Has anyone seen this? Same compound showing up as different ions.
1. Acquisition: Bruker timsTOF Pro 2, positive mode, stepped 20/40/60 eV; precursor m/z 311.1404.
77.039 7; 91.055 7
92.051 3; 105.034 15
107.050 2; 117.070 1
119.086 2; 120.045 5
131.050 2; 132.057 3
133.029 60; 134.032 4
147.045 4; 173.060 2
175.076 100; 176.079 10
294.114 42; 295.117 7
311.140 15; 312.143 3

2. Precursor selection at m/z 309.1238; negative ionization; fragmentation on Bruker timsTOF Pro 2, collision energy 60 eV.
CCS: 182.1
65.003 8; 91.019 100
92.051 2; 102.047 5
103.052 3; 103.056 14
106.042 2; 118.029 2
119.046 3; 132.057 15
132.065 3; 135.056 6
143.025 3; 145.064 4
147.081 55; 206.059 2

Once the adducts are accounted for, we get 310.1331 from 311.1404 as [M+H]+, 310.1311 from 309.1238 as [M-H]-.
formula: C18H18N2O3
fragments: from the [M+H]+ precursor, 294.114 C18H16NO3+, 175.076 C11H11O2+, 133.029 C8H5O2+, 105.034 C7H5O+, 91.055 C7H7+
smiles: CC1Oc2c(C(=O)Nc3cccc(C(N)=O)c3)cccc2C1C
name: N-(3-carbamoylphenyl)-2,3-dimethyl-2,3-dihydro-1-benzofuran-7-carboxamide
